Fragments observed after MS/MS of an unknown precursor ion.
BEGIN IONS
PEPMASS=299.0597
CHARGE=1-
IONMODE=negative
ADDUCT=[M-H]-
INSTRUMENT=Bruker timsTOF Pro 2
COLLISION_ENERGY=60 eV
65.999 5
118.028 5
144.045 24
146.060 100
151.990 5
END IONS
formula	C16H13ClN2O2
groups	amide, lactam, benzene ring, aryl chloride
smiles	O=C1CCc2cc(C(=O)Nc3ccc(Cl)cc3)ccc2N1
